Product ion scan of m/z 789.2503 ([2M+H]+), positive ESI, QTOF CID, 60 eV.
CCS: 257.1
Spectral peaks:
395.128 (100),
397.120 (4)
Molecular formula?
C19H18N6O2S
